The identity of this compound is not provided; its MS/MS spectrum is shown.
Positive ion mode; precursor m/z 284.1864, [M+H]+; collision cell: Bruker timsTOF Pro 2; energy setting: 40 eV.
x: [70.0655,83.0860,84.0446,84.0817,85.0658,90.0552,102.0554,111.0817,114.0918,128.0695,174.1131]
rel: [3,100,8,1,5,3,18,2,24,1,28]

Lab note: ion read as [M+H]+, so M = 284.1864 - 1.0073 = 283.1791 Da.
10 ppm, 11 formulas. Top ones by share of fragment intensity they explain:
C8H25N7O2S +0.3 ppm, 95%
C15H25NO4 +2.7 ppm, 100%
C9H26N5O3P +6.3 ppm, 95%
C8H22FN7O3 +8.1 ppm, 95%
Fragment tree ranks C15H25NO4 first (+2.7 ppm, RDBE 4).
What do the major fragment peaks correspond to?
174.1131 C8H16NO3+, loss of C7H10O
114.0918 C6H12NO+, loss of C9H14O3
102.0554 C4H8NO2+, loss of C11H18O2
90.0552 C3H8NO2+, loss of C12H18O2
85.0658 C5H9O+, loss of C10H17NO3
84.0446 C4H6NO+, loss of C11H20O3
83.0860 C6H11+, loss of C9H15NO4
70.0655 C4H8N+, loss of C11H18O4
Interpreted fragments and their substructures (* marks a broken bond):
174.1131 *N(CCC(=O)O)C1CCOCC1
114.0918 *CN(*)C1CCOCC1
90.0552 *N(*)CCC(=O)O
85.0658 *C1CCOCC1
So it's O=C(O)CCN(C(=O)C1CCCCC1)C1CCOCC1, which fits C15H25NO4.
